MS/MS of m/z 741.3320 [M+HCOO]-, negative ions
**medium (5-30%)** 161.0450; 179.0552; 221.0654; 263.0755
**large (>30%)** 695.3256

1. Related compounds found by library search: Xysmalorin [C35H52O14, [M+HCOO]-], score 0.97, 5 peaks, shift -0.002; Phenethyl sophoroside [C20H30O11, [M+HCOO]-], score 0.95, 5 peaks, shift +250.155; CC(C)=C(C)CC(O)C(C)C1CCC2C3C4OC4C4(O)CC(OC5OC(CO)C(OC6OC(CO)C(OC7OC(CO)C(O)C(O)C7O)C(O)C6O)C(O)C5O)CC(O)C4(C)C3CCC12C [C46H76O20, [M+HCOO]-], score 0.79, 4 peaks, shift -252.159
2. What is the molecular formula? C35H52O14
3. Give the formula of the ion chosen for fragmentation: C36H53O16-
4. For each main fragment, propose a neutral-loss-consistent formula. 695.3256 C35H51O14-; 263.0755 C10H15O8-; 179.0552 C6H11O6-
5. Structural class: Steroids and steroid derivatives / Steroidal glycosides
6. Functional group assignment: lactone; alcohol; glycoside; steroid-type tetracycle
7. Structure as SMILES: CC12CCC(OC3OC(CO)C(O)C(OC4OC(CO)C(O)C(O)C4O)C3O)CC1=CCC1C2CCC2(C)C(=C3COC(=O)C3)CCC12O
8. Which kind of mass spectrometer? Orbitrap ID-X
9. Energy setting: NCE 15
